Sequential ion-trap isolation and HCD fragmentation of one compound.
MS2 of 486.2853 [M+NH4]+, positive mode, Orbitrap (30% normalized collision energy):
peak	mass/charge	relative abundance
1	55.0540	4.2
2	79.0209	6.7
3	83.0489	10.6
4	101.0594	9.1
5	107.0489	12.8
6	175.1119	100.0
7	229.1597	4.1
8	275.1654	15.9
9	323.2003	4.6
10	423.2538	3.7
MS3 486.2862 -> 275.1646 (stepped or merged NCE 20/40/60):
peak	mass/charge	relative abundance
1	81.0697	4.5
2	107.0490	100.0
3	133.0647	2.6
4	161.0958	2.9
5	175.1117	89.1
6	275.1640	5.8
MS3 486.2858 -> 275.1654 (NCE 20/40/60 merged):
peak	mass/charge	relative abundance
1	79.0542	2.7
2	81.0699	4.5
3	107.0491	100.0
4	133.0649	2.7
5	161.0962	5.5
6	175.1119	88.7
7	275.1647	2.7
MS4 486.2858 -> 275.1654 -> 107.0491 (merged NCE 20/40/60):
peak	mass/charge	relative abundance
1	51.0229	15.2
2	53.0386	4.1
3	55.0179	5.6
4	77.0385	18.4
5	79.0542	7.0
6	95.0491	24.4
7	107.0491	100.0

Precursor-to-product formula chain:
C28H40NO6+ -(C11H17NO3)-> C17H23O3+
C28H40NO6+ -(C11H17NO3)-> C17H23O3+
1. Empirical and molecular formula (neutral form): C28H36O6
2. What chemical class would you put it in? Benzenoids > Benzene and substituted derivatives > Diphenylmethanes
3. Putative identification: clinofibrate
4. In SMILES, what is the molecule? CCC(C)(Oc1ccc(C2(c3ccc(OC(C)(CC)C(=O)O)cc3)CCCCC2)cc1)C(=O)O
